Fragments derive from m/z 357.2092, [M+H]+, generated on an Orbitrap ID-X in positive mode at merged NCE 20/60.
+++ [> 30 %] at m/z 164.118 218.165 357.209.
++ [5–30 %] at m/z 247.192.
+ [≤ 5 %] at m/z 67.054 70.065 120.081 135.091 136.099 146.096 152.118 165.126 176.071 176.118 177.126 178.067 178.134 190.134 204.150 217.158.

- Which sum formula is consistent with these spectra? C17H26F2N4O2
- Deduced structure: Cc1cc(N2CCC(N(C)C(=O)COC(F)F)CC2)nc(C(C)C)n1
